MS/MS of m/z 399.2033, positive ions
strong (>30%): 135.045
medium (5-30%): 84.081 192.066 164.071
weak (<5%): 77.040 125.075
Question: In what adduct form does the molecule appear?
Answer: [M+H]+
Question: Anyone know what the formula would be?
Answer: C21H26N4O4
Question: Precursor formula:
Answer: C21H27N4O4+
Question: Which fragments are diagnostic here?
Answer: 135.045 = methylenedioxybenzyl or methoxybenzoyl; 84.081 = tetrahydropyridinium (piperidine type); 77.040 = phenyl
Question: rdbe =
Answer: 11
Question: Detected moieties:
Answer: amide; methoxy; benzene ring; piperidine
Question: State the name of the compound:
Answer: N-{2-[2-(5-cyclobutyl-1,3,4-oxadiazol-2-yl)piperidin-1-yl]-2-oxoethyl}-2-methoxybenzamide
Question: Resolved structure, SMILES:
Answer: COc1ccccc1C(=O)NCC(=O)N1CCCCC1c1nnc(C2CCC2)o1
Question: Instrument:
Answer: Bruker timsTOF Pro 2
Question: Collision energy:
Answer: 40 eV
Question: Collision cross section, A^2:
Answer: 198.4
